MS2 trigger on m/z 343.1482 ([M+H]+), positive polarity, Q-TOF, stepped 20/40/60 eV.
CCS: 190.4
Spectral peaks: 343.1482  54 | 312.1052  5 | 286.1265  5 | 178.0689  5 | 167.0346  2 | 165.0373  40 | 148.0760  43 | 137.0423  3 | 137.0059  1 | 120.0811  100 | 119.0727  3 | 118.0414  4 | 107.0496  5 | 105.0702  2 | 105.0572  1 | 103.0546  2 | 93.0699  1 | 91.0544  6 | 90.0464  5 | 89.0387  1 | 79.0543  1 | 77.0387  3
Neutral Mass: 342.1402
Precursor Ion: C19H23N2O2S+
Fragments: 165.0373 C9H9OS+; 148.0760 C9H10NO+; 120.0811 C8H10N+; 91.0544 C7H7+; 90.0464 C7H6+
Diagnostic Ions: 91.0544 = benzyl/tropylium; 77.0387 = phenyl
Formula: C19H22N2O2S
Rdbe: 10
Groups: amide; benzene ring; thiophene
Smiles: C1CCCc2cc(C(=O)N(C)Cc3ccc(C(=O)NC)cc3)sc21
